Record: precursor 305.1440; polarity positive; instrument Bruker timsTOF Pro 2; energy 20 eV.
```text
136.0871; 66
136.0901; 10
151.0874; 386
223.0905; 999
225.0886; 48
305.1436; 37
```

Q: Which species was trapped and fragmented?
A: [M+H]+
Q: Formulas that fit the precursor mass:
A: C7H22ClFN8S (+2.2 ppm), C15H20N4OS (+3.1 ppm), C17H21ClN2O (+8.2 ppm), C8H17FN10S (+8.2 ppm), C7H19ClF2N8O (+9.5 ppm); 32 CHNOPSFCl formulas within 10 ppm
Q: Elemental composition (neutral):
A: C15H20N4OS
Q: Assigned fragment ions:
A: 223.0905 C11H15N2OS+; 136.0871 C7H10N3+
Q: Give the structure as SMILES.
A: Cc1cnn(CC2CCCCN2C(=O)c2scnc2C)c1
